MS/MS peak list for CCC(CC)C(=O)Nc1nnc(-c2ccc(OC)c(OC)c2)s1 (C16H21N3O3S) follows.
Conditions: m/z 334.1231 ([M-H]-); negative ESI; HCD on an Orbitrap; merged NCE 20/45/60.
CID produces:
w (0-5%): 57.9752,183.0119,232.9897. m (5-30%): 148.0398,248.0133 [C10H6N3O3S-],276.0805 [C13H14N3O2S-],319.0995 [C15H17N3O3S-]. s (30-100%): 139.0871,304.0759 [C14H14N3O3S-],334.1231 [C16H20N3O3S-].
